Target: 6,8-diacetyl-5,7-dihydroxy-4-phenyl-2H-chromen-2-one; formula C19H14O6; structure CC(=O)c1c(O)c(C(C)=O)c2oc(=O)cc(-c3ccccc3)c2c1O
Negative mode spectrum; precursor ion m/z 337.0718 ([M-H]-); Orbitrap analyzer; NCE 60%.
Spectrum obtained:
S (over 30%): 83.0133, 209.0599, 253.0497, 277.0497, 279.0289, 295.0603, 321.0396. M (5 to 30%): 207.0806, 211.0391, 221.0599, 249.0548, 251.0705.
